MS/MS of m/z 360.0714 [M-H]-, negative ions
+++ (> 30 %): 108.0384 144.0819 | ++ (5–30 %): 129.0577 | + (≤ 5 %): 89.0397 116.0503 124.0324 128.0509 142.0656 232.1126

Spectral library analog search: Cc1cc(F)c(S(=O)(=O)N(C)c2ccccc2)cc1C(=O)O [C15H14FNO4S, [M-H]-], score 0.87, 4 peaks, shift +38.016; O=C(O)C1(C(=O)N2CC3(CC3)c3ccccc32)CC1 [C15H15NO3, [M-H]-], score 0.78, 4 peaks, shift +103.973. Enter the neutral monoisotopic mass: 361.0784. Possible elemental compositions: C18H16FNO4S (+0.7 ppm), C14H15N7OS2 (+2.0 ppm), C13H20ClF3NO3P (-9.6 ppm); 112 CHNOPSFCl formulas within 10 ppm. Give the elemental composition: C18H16FNO4S. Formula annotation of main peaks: 144.0819 C10H10N-; 124.0324 C7H5FO-; 108.0384 C7H5F-. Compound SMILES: Cc1cc(F)c(S(=O)(=O)N2CC3(CC3)c3ccccc32)cc1C(=O)O. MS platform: Bruker timsTOF Pro 2. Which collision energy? 60 eV. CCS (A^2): 176.9.
